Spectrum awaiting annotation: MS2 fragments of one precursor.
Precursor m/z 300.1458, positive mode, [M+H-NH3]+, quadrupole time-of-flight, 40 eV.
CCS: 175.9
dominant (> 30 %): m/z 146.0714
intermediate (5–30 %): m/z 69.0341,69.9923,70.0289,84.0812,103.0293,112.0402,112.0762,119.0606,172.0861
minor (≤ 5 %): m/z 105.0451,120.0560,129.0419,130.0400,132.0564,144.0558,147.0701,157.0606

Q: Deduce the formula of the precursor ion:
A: C15H18N5O2+
Q: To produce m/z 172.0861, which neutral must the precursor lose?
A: C5H8N2O2
Q: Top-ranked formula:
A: C15H20N6O2
Q: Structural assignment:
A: N#Cc1ccnc(N2CCN(CCCC(=O)NC(N)=O)CC2)c1
